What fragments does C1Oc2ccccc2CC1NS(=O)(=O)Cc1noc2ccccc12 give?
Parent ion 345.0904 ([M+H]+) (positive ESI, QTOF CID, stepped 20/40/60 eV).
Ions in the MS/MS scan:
over 30%: 105.0707, 133.0657
5 to 30%: 77.0395, 79.0553, 103.0549, 132.0460, 345.0914
up to 5%: 102.0349, 104.0498, 115.0550, 213.0338, 264.1020
CCS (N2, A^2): 171.0
